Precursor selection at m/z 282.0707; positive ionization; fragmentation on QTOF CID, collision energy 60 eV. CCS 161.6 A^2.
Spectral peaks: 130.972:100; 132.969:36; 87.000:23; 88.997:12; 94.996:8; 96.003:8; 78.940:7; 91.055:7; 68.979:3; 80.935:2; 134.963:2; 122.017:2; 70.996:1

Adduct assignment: [M+H-NH3]+. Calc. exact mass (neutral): 298.0907. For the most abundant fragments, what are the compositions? 130.972 C5H4ClS+, 96.003 C5H4S+, 94.996 C5H3S+. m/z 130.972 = C5H4ClS+. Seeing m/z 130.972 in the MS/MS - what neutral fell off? C9H13NO. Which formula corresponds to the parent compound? C14H19ClN2OS. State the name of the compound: 2-(1-aminocyclobutyl)-N-[(5-chlorothiophen-2-yl)methyl]-N-(prop-2-en-1-yl)acetamide. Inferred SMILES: C1CCC1(N)CC(=O)N(CC=C)Cc1ccc(Cl)s1.
